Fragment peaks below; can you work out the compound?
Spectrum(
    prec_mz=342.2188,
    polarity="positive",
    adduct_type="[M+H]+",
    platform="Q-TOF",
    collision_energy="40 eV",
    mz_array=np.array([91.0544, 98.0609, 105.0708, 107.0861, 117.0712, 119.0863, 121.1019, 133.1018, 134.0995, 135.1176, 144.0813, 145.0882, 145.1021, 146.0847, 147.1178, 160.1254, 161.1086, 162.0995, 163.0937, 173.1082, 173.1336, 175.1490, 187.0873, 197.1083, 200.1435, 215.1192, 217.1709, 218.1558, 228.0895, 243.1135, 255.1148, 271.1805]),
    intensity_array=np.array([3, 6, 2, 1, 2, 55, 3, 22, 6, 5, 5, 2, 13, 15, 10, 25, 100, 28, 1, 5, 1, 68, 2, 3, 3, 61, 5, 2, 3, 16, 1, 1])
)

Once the [M+H]+ adduct is accounted for, M = 342.2188 - 1.0073 = 341.2115 Da.
Tolerance 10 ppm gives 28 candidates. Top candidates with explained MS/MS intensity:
C20H27N3O2 +3.5 ppm, 91%
C15H28ClN7 +6.0 ppm, 87%
C13H24FN9O +8.0 ppm, 78%
Under C20H27N3O2, m/z 98.0609 reads as C5H8NO+; under C15H28ClN7 it has no valid formula.
Best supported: C20H27N3O2, mass error +3.5 ppm, RDBE 9.
Here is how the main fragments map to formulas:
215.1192 C13H15N2O+, loss of C7H13NO
175.1490 C13H19+, loss of C7H9N3O2
161.1086 C10H13N2+, loss of C10H15NO2
160.1254 C12H16+, loss of C8H12N3O2
119.0863 C9H11+, loss of C11H17N3O2
Substructure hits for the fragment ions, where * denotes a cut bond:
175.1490 *Cc1c(C)cc(C(C)(C)C)cc1C
160.1254 *c1c(C)cc(C(C)(C)C)cc1C
119.0863 *Cc1c(C)cc(*)cc1C
Output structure Cc1cc(C(C)(C)C)cc(C)c1Cc1noc(C2CC(=O)N(C)C2)n1, formula C20H27N3O2.
